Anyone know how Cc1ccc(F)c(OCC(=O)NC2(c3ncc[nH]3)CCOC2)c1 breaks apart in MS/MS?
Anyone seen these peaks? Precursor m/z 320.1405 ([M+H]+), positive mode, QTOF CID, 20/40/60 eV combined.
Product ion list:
+++ > 30 %:
109.076; 137.071; 320.141
++ 5–30 %:
81.045; 95.061; 107.061; 108.068; 109.042; 119.061; 139.056; 184.077
+ ≤ 5 %:
82.053
